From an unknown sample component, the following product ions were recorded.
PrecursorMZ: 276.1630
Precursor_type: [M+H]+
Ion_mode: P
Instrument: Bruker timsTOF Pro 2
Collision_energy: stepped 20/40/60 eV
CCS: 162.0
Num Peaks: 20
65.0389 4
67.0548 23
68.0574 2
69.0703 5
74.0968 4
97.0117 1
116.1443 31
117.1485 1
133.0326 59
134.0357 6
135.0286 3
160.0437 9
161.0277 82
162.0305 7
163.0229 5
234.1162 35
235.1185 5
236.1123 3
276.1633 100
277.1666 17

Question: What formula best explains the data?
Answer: C13H25NO3S
Question: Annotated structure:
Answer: O=C(C1CCS(=O)(=O)CC1)N(CC(C)C)C(C)C
